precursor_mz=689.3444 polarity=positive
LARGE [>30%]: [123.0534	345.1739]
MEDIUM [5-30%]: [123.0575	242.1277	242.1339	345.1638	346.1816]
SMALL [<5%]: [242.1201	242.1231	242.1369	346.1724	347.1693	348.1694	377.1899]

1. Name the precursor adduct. [2M+H]+
2. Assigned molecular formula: C18H24N4OS
3. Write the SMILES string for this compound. Cc1ccc(CN2CCSCC2)cc1NC(=O)c1cnn(C)c1C
4. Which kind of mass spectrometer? Bruker timsTOF Pro 2
5. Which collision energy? 20/40/60 eV combined
